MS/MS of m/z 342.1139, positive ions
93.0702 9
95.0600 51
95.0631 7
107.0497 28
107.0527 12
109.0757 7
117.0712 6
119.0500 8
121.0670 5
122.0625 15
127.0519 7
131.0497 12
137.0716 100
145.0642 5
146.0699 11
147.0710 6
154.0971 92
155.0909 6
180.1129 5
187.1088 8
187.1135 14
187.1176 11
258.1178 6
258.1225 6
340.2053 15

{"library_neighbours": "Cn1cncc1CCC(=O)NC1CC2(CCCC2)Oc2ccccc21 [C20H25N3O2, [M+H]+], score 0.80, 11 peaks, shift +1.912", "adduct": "[M+Na]+", "candidate_formulas": "C15H15F2N5O (+0.7 ppm), C12H24F3NOS2 (-1.4 ppm), C8H22ClN5O6 (-3.7 ppm); 42 CHNOPSFCl formulas within 10 ppm", "formula": "C15H15F2N5O", "fragments": "154.0971 C7H12N3O+, 137.0716 C7H9N2O+", "smiles": "COCc1nc2n(n1)CC(Nc1c(F)cc(C#N)cc1F)CC2", "instrument": "Bruker timsTOF Pro 2", "collision_energy": "40 eV", "ccs": "186.6"}
